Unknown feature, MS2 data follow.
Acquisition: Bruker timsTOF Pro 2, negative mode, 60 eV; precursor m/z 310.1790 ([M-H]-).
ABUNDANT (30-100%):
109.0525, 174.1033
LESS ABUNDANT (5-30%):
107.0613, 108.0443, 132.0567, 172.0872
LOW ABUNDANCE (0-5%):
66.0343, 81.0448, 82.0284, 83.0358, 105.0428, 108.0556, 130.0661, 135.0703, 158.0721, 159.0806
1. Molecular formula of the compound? C16H21N7
2. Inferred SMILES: c1nc(N2CCN(c3nc(C4CC4)nc4c3CCC4)CC2)n[nH]1
